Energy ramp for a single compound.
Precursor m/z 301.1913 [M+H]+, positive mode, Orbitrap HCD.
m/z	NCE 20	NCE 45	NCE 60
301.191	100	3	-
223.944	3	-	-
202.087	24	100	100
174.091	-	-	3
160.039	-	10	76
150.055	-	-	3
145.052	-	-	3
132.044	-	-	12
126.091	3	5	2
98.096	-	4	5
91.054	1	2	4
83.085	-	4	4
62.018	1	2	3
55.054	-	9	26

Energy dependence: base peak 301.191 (C18H25N2O2+) at low CE -> 202.087 (C12H12NO2+) at high CE.
fragments: 202.087 C12H12NO2+; 160.039 C9H6NO2+; 132.044 C8H6NO+; 55.054 C4H7+
formula: C18H24N2O2
smiles: CCCN1C(=O)Cc2cc(C(=O)N3CCCCCC3)ccc21
name: 5-(AZEPANE-1-CARBONYL)-1-PROPYL-2,3-DIHYDRO-1H-INDOL-2-ONE
